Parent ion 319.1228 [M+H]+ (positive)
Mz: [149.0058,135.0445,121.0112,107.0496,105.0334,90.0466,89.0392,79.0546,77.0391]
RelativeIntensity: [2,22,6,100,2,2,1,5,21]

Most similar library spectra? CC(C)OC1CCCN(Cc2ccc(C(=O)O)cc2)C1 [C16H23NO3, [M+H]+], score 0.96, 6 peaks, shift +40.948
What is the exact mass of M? 318.1150
What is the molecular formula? C15H18N4O2S
Canonical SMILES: O=C(O)c1ccc(CSc2nnnn2C2CCCCC2)cc1
MS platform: Bruker timsTOF Pro 2
Energy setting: 60 eV
Collision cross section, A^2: 176.4
